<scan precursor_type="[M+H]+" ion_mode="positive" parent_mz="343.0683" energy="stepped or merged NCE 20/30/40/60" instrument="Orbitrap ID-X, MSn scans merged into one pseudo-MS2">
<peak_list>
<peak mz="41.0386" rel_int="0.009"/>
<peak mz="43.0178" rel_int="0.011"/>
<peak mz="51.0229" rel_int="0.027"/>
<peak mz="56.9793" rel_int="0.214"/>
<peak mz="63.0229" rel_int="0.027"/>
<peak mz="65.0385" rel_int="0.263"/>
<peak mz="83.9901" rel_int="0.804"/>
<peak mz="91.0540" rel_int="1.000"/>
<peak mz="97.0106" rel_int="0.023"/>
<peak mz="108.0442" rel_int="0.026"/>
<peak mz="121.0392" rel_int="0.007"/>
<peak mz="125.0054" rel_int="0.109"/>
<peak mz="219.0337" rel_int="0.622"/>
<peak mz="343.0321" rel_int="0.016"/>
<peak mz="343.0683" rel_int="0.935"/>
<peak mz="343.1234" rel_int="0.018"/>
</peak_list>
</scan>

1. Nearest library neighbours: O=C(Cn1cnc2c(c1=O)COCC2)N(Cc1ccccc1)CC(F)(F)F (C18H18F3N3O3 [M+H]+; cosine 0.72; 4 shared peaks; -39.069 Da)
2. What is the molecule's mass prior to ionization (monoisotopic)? 342.0609
3. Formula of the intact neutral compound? C16H14N4OS2
4. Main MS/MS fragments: 219.0337 C9H7N4OS+; 91.0540 C7H7+; 65.0385 C5H5+
5. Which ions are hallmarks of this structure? 91.0540 = benzyl/tropylium
6. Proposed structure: Cc1occc1-c1nn2c(CSCc3ccccc3)nnc2s1
